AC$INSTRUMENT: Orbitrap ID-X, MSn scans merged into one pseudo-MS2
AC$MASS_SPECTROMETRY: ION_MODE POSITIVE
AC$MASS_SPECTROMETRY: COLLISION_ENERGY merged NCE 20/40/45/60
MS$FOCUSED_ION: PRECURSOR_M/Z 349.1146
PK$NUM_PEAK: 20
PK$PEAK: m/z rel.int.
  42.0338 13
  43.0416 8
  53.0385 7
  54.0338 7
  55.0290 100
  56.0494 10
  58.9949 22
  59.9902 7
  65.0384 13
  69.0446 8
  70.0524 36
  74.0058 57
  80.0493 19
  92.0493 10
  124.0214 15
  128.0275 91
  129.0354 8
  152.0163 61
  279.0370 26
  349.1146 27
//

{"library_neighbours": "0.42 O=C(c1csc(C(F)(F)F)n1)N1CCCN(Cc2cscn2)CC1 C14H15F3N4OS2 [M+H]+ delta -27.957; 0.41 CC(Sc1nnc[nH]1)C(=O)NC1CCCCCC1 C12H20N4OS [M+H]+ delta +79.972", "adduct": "[M+H]+", "neutral_mass": "348.1079", "candidate_formulas": "C14H24Cl2F2O3 (+0.8 ppm), C16H20N4OS2 (-1.5 ppm), C12H17FN4O7 (-2.3 ppm), C10H17ClF4N6O (-4.4 ppm); 50 CHNOPSFCl formulas within 5 ppm", "formula": "C16H20N4OS2", "precursor_ion": "C16H21N4OS2+", "smiles": "n1(Cc2nnc(SCCC(C)C)n2C)c(=O)sc2ccccc21"}
